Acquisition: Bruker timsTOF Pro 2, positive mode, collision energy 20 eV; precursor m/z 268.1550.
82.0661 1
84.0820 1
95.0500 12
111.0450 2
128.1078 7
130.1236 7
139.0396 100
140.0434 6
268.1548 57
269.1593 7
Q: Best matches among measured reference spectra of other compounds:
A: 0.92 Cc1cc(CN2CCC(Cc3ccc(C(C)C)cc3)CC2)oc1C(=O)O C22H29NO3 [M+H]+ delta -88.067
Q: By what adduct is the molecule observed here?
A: [M+H]+
Q: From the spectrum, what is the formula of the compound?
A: C14H21NO4
Q: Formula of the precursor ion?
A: C14H22NO4+
Q: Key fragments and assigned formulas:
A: 139.0396 C7H7O3+; 130.1236 C7H16NO+; 128.1078 C7H14NO+; 95.0500 C6H7O+
Q: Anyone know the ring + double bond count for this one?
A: 5
Q: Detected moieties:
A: carboxylic acid, tertiary amine, pyrrolidine, furan
Q: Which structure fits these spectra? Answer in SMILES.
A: CCOCC1CCN(Cc2cc(C)c(C(=O)O)o2)C1
